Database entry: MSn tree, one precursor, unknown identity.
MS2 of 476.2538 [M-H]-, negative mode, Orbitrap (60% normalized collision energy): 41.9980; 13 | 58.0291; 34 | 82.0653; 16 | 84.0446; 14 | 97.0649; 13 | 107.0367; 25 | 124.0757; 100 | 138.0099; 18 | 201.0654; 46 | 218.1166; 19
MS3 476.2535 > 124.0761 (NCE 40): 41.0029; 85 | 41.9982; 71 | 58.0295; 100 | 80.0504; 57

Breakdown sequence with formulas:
C28H34N3O4- -(C21H24N2O3)-> C7H10NO-
1. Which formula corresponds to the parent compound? C28H35N3O4
2. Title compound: 1-ACETYL-N-BENZYL-4-(N-CYCLOPENTYL4-METHOXYBENZAMIDO)PIPERIDINE-4-CARBOXAMIDE
3. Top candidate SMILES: COc1ccc(C(=O)N(C2CCCC2)C2(C(=O)NCc3ccccc3)CCN(C(C)=O)CC2)cc1
